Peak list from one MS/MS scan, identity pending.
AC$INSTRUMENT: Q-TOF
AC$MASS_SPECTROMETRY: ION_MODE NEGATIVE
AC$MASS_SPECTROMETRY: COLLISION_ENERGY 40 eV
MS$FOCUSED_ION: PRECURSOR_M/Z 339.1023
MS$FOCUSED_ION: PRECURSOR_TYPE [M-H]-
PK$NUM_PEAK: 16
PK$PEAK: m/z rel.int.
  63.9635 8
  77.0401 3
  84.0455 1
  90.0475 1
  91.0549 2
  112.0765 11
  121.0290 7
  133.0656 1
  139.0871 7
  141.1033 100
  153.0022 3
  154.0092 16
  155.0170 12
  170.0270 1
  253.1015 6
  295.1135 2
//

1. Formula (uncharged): C15H20N2O5S
2. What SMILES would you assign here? O=C(O)CC(=O)NC1CCN(S(=O)(=O)Cc2ccccc2)CC1
